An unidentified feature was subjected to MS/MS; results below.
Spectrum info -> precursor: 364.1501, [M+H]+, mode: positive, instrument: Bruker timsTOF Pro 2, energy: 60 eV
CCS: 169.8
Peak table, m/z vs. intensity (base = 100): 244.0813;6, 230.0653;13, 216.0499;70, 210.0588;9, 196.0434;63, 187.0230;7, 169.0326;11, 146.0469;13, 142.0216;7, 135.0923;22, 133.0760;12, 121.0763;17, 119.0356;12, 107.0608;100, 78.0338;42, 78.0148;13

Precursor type [M+H]+; M(neutral) = 364.1501 - 1.0073 = 363.1428 Da.
Against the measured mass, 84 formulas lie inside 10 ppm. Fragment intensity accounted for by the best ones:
C15H23F2N3O3S 0.0 ppm, 100%
C13H17F4N7O -0.7 ppm, 100%
C16H16F3N7 +2.5 ppm, 100%
C10H21N9O4S -2.5 ppm, 97%
C18H22FN3O2S +3.2 ppm, 100%
Tied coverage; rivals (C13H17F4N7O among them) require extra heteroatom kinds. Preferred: C16H16F3N7, +2.5 ppm, RDBE 11.
Fragment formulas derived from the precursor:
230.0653 C8H7F3N5+, loss of C8H10N2
216.0499 C7H5F3N5+, loss of C9H12N2
196.0434 C7H4F2N5+, loss of C9H13FN2
146.0469 C6H4N5+, loss of C10H13F3N2
135.0923 C8H11N2+, loss of C8H6F3N5
133.0760 C8H9N2+, loss of C8H8F3N5
121.0763 C7H9N2+, loss of C9H8F3N5
107.0608 C6H7N2+, loss of C10H10F3N5
78.0338 C5H4N+, loss of C11H13F3N6
Spectrum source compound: FC(F)(F)c1nc(N2CCCN(c3ccccn3)CC2)c2nc[nH]c2n1, C16H16F3N7.
